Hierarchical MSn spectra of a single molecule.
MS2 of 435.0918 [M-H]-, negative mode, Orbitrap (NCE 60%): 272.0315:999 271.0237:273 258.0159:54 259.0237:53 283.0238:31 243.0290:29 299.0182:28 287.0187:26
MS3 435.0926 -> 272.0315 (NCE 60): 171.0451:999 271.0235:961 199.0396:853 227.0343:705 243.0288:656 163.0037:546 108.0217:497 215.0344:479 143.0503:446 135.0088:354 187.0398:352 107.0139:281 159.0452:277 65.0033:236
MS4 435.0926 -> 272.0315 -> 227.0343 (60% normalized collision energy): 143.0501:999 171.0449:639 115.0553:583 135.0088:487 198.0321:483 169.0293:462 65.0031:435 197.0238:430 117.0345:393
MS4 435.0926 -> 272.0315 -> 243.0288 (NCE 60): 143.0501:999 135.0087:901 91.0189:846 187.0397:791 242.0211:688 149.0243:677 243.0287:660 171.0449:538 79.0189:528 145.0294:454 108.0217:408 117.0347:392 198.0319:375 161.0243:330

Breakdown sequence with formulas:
C20H19O11- -(C6H11O5)-> C14H8O6- -(CHO2)-> C13H7O4-
C20H19O11- -(C6H11O5)-> C14H8O6- -(CHO)-> C13H7O5-
FORMULA: C20H20O11
SMILES: COc1c(O)ccc2c(=O)c3c(O)c(C4OC(CO)C(O)C(O)C4O)c(O)cc3oc12
NAME: Irisxanthone
